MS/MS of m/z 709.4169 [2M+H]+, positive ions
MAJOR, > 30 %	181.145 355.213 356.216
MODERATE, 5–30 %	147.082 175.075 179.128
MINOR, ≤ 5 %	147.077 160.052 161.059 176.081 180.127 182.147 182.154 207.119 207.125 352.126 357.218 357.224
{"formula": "C20H26N4O2", "fragments": "355.213 C20H27N4O2+, 181.145 C9H17N4+, 175.075 C11H11O2+", "smiles": "CCc1nc(C2CCN(C(=O)C3CC3c3ccc(OC)cc3)CC2)n[nH]1", "instrument": "Bruker timsTOF Pro 2", "collision_energy": "20/40/60 eV combined", "ccs": "272.8"}
